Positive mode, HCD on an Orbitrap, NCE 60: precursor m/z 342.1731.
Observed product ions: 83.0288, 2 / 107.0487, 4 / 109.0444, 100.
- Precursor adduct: [M+H]+
- What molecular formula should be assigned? C18H20FN5O
- Exercise: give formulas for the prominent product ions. 109.0444 C7H6F+, 107.0487 C7H7O+
- Substructure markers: 109.0444 = fluorobenzyl
- Structure, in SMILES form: CCCn1nnnc1NCc1ccccc1OCc1ccc(F)cc1
